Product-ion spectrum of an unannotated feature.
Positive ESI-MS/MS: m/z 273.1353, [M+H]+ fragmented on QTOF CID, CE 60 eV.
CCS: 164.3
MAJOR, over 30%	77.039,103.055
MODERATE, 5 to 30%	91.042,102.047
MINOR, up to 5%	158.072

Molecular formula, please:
C14H16N4O2
Structure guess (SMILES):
O=C(O)C1CCCN1Cc1cnn(-c2ccccc2)n1
